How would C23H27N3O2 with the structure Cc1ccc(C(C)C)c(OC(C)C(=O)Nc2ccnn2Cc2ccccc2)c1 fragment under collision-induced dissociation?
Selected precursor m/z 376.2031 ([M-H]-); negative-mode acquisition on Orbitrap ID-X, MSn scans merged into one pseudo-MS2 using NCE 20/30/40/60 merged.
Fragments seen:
Tall [>30%]: 149.0963 [C10H13O-] 226.0973 [C13H12N3O-] 376.2006 [C23H26N3O2-]. Medium [5-30%]: 134.0354 [C6H4N3O-] 304.1802 [C20H22N3-]. Short [<5%]: 108.0200 [C4H2N3O-] 65.0142 [C3HN2-] 81.0329 [C3H3N3-] 41.9982 [CNO-].
